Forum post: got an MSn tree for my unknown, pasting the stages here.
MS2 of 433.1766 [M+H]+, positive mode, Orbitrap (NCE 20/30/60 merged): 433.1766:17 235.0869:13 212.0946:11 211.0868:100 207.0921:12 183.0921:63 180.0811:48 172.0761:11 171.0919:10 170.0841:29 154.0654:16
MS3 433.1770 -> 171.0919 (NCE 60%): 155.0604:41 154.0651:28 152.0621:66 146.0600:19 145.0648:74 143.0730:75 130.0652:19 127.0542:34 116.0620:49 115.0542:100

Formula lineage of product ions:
C26H21N6O+ -(C15H10N4O)-> C11H11N2+
Which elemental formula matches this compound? C26H20N6O
Compound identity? IWP-O1
Structure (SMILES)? O=C(Cn1nnc(-c2ccncc2)c1-c1ccccc1)Nc1ccc(-c2ccccc2)cn1
